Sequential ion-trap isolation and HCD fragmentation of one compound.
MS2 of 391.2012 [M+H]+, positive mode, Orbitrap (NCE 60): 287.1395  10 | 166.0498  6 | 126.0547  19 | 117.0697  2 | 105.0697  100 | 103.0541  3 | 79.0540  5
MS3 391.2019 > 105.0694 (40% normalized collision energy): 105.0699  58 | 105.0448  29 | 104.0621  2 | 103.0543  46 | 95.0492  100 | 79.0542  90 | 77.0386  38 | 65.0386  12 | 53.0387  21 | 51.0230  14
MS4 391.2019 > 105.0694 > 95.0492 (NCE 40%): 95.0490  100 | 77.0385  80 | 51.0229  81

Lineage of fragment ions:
C24H27N2O3+ -(C16H18N2O3)-> C8H9+
- Predicted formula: C24H26N2O3
- Proposed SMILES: Cc1ccc(COc2cn(CC(=O)NCCc3ccccc3)c(C)cc2=O)cc1
